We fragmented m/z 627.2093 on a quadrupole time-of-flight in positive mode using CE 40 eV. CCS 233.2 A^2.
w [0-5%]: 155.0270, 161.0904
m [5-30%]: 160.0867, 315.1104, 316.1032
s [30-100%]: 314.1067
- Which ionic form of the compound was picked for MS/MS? [2M+H]+
- Suggest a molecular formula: C15H15N5OS
- RDB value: 11
- Can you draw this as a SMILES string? Cc1cc(O)nc(CSc2nnc(-c3ccccc3)n2C)n1
